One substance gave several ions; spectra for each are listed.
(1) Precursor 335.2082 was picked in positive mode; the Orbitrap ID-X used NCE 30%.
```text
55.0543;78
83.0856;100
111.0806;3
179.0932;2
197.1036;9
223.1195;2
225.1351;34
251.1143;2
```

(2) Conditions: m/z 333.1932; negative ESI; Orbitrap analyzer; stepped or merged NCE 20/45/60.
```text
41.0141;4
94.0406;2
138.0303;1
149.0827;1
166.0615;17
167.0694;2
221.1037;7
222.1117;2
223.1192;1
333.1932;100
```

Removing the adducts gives 334.2009 from 335.2082 as [M+H]+; 334.2005 from 333.1932 as [M-H]-.
Q: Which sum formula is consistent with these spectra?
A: C17H26N4O3
Q: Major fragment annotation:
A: from the [M+H]+ precursor, 225.1351 C10H17N4O2+; 197.1036 C8H13N4O2+; 83.0856 C6H11+; 55.0543 C4H7+
Q: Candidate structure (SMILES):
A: C=CC(C)(CC)C(=O)N1CCC(c2nc(C(=O)OCC)n[nH]2)CC1
